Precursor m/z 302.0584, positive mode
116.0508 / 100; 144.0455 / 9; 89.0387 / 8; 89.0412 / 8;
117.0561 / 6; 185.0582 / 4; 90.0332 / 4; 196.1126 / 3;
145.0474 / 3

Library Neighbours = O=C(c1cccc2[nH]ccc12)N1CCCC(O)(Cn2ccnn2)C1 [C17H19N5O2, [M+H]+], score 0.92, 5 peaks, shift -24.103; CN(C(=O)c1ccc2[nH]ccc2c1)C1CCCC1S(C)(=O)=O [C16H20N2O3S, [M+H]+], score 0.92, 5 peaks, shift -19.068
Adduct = [M+H]+
Neutral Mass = 301.0521
Candidate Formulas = C9H11F4N3O2S (+1.0 ppm), C15H12NO4P (+2.4 ppm), C14H11N3O3S (-3.3 ppm); 56 CHNOPSFCl formulas within 10 ppm
Formula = C14H11N3O3S
Smiles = C(=O)(O)c1csc(CNC(=O)c2cc3ccccn3c2)n1
Instrument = Bruker timsTOF Pro 2
Collision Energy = 60 eV
Ccs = 164.3
